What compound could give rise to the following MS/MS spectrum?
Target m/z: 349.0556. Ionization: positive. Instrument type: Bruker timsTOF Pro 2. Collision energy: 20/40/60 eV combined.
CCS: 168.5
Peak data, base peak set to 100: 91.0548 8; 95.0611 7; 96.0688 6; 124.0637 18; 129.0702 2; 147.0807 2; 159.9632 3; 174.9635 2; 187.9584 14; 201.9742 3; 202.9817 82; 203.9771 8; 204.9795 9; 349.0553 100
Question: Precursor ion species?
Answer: [M+H]+
Question: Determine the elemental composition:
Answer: C16H17BrN2O2
Question: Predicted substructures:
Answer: amide; benzene ring; pyridine; aryl bromide
Question: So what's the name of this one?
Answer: N-(5-bromo-1-methyl-6-oxo-1,6-dihydropyridin-3-yl)-4-phenylbutanamide
Question: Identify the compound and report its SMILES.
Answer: Cn1cc(NC(=O)CCCc2ccccc2)cc(Br)c1=O
